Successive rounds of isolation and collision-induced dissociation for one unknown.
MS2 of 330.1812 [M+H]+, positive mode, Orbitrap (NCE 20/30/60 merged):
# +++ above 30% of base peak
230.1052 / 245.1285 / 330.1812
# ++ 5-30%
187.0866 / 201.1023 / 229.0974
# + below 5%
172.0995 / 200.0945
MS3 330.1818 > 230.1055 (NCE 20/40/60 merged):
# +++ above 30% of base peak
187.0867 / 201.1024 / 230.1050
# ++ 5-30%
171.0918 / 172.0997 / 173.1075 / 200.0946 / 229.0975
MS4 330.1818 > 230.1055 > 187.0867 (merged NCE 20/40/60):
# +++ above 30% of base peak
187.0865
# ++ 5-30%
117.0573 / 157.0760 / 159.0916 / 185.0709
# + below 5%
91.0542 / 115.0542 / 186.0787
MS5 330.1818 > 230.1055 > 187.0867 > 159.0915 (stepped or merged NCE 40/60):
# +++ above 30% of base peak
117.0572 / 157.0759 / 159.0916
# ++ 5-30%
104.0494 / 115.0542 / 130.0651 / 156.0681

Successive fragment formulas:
C18H24N3O3+ -(C5H10NO)-> C13H14N2O2+ -(C2H3O)-> C11H11N2O+ -(CO)-> C10H11N2+
Which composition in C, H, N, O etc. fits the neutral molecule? C18H23N3O3. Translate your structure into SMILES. COc1cc(OC)c2nc(C)c3c(c2c1)CN(C(=O)NC(C)C)C3. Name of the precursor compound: N-isopropyl-6,8-dimethoxy-4-methyl-1,3-dihydro-2H-pyrrolo[3,4-c]quinoline-2-carboxamide.
